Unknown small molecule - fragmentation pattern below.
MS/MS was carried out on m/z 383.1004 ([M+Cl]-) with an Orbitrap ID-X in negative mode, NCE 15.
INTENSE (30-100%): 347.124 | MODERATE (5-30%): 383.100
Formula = C16H15F3N6
Smiles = Cc1c(CNc2cc(C(F)(F)F)nc(-c3cccnc3)n2)cnn1C
